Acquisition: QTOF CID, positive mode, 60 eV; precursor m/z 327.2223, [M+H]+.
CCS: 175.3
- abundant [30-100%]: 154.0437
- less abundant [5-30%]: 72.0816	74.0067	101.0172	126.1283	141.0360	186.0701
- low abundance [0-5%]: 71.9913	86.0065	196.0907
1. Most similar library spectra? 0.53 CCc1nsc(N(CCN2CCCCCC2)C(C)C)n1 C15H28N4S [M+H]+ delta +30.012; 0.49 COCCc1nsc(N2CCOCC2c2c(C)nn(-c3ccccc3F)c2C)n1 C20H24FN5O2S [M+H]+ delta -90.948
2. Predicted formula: C16H30N4OS
3. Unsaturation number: 4
4. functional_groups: methoxy; tertiary amine
5. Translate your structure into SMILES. COCCc1nsc(N(CCN2CCCCCC2)C(C)C)n1
6. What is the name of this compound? N-[2-(azepan-1-yl)ethyl]-3-(2-methoxyethyl)-N-(propan-2-yl)-1,2,4-thiadiazol-5-amine
